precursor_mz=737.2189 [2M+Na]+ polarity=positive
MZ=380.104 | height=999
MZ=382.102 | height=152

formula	C17H21ClFNO4
rdbe	7
instrument	Bruker timsTOF Pro 2
collision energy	40 eV
ccs	246.6
